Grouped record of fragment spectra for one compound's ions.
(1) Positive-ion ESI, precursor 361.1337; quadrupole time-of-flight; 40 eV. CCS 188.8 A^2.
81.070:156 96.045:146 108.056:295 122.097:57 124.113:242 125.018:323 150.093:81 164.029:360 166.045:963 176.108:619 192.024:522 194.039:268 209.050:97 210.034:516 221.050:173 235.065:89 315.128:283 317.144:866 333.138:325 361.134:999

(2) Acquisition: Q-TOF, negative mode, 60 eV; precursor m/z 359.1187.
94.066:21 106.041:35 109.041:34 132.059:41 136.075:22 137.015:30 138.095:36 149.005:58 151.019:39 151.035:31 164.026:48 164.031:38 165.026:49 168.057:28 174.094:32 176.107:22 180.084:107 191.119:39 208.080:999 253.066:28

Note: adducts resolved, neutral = 360.1264 from 361.1337 as [M+H]+; 360.1260 from 359.1187 as [M-H]-.
{"formula": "C17H20N4O3S", "fragments": "from the [M-H]- precursor, 165.026 C6H5N4S-", "smiles": "Cn1cc(-c2ncc(C(=O)N3C(C(=O)O)CC4CCCCC43)s2)cn1"}
